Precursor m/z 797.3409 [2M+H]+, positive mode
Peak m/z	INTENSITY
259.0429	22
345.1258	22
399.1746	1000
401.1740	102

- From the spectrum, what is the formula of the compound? C22H26N2O3S
- From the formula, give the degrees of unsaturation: 11
- Chemical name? 1-{4-[(benzenesulfonyl)methyl]benzoyl}-4-(cyclopropylmethyl)piperazine
- Molecular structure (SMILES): O=C(c1ccc(CS(=O)(=O)c2ccccc2)cc1)N1CCN(CC2CC2)CC1
- Instrument: Bruker timsTOF Pro 2
- Energy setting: 40 eV
- CCS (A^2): 289.1
